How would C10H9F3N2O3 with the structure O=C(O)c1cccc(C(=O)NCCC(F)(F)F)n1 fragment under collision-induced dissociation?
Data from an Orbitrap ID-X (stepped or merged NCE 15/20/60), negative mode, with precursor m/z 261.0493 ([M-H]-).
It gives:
* 41.998,"17" [CNO-]
* 78.034,"4" [C5H4N-]
* 90.016,"2" [C3H2F2N-]
* 121.041,"7" [C6H5N2O-]
* 217.060,"100" [C9H8F3N2O-]
* 261.050,"11" [C10H8F3N2O3-]
